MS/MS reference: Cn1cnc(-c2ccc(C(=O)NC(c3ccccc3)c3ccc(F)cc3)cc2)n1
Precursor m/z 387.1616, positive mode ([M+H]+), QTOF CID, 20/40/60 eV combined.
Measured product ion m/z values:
high	165.071, 185.078 [C13H10F+]
mid	183.061 [C13H8F+], 387.163 [C23H20FN4O+]
low	170.053
